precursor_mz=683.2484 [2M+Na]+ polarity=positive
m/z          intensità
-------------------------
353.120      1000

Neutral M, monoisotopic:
330.1304
So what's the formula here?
C14H17F3N4O2
Instrument:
Bruker timsTOF Pro 2
Collision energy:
stepped 20/40/60 eV
CCS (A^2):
234.6
